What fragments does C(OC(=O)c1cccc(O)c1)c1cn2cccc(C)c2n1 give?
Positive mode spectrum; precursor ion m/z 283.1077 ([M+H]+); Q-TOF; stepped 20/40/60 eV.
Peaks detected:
# m/z	intensité
92.0503	0.09
119.0611	0.25
145.0772	1.00
283.1090	0.03
